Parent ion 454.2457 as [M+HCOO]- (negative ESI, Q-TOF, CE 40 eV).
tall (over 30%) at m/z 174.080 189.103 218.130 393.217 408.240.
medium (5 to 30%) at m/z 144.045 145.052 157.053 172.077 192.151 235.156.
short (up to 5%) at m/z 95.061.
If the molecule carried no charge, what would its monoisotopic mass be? 409.2478. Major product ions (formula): 408.240 C23H30N5O2-; 235.156 C12H19N4O-; 218.130 C12H16N3O-; 192.151 C11H18N3-; 189.103 C11H13N2O-. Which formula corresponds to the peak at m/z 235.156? C12H19N4O-. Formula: C23H31N5O2. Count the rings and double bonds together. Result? 11. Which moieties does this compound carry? methoxy, urea, benzene ring, indole, pyrazole. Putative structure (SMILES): COc1ccc2[nH]cc(CCNC(=O)N3CCCCCC3c3c(C)n[nH]c3C)c2c1. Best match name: 2-(3,5-dimethyl-1H-pyrazol-4-yl)-N-[2-(5-methoxy-1H-indol-3-yl)ethyl]azepane-1-carboxamide.
